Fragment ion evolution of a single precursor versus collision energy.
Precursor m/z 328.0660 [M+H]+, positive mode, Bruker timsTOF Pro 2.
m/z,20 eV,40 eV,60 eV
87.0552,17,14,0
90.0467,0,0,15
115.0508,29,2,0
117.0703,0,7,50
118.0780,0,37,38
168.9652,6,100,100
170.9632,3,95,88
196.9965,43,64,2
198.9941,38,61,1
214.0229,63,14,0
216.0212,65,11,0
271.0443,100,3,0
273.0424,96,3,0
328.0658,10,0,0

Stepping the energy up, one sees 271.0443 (C11H16BrN2O+) lose its lead to 168.9652 (C7H6Br+).
FRAGMENTS: 271.0443 C11H16BrN2O+, 214.0229 C9H13BrN+, 196.9965 C9H10Br+, 168.9652 C7H6Br+, 118.0780 C9H10+, 117.0703 C9H9+, 115.0508 C4H7N2O2+, 90.0467 C7H6+
FORMULA: C13H18BrN3O2
SMILES: CC(Cc1ccc(Br)cc1)NC(=O)CNC(=O)CN
NAME: 2-amino-N-({[1-(4-bromophenyl)propan-2-yl]carbamoyl}methyl)acetamide
